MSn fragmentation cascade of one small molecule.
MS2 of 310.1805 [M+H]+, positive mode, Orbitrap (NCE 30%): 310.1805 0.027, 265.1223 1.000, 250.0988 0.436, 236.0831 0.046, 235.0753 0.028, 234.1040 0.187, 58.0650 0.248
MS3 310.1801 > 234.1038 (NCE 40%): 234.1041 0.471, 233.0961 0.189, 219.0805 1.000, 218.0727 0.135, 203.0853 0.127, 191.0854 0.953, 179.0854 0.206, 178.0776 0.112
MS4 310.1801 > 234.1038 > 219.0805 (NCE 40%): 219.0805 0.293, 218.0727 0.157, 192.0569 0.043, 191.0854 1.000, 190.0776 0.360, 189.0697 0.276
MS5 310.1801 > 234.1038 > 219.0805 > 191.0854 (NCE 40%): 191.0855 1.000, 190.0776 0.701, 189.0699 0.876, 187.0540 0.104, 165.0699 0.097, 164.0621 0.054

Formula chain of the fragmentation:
C20H24NO2+ -(C3H10NO)-> C17H14O+ -(CH3)-> C16H11O+ -(CO)-> C15H11+
Formula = C20H23NO2
Class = 6,6a-secoaporphines
Smiles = COc1cc(CCN(C)C)c2ccc3ccccc3c2c1OC
Name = Atherosperminine
Main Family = Annonaceae
